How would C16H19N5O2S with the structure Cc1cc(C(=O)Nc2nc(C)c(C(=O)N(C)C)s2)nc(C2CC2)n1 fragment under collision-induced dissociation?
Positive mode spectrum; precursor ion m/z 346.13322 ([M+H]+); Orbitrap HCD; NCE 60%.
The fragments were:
> 30 % at m/z 68.04907, 72.04398, 133.07558, 135.09126.
5–30 % at m/z 66.03348, 69.06947, 70.06473, 92.04906, 212.04837.
≤ 5 % at m/z 141.01150, 220.05347, 273.08018.
